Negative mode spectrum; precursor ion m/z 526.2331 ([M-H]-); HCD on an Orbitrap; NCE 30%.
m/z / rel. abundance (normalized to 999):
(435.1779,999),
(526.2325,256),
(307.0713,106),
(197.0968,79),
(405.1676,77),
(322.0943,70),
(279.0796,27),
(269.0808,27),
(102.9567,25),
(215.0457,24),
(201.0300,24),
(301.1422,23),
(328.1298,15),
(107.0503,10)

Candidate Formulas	C22H32F3N9OS (+0.2 ppm), C25H42N3O3PS2 (-0.3 ppm), C31H33N3O5 (-3.1 ppm); 146 CHNOPSFCl formulas within 5 ppm
Formula	C31H33N3O5
Fragments	435.1779 C24H25N3O5-, 322.0943 C18H14N2O4-, 307.0713 C17H11N2O4-, 197.0968 C14H13O-
Smiles	Cc1cc(C(O)=C2C(=O)C(=O)N(CCCN3CCOCC3)C2c2ccncc2)ccc1OCc1ccccc1
